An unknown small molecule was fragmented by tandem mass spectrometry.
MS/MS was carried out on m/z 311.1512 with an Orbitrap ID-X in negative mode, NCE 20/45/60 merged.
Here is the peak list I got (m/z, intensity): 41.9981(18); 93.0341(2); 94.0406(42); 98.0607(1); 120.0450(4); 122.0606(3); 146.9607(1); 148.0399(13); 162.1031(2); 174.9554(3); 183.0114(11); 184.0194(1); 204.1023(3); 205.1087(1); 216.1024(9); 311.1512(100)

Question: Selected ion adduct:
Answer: [M-H]-
Question: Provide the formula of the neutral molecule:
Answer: C17H20N4O2
Question: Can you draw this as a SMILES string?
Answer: O=C(NCc1cccc(O)c1)C1CCN(c2cnccn2)CC1
